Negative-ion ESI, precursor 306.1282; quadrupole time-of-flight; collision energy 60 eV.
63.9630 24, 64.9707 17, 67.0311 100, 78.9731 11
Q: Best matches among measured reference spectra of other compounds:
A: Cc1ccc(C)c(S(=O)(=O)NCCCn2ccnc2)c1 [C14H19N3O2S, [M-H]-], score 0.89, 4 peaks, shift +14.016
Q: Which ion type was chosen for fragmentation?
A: [M-H]-
Q: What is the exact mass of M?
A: 307.1354
Q: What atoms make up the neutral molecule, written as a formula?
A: C15H21N3O2S
Q: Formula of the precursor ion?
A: C15H20N3O2S-
Q: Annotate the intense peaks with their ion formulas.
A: 67.0311 C3H3N2-, 64.9707 HO2S-, 63.9630 O2S-
Q: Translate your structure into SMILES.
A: C(CCn1ccnc1)NS(=O)(=O)c1c(C)cc(C)cc1C
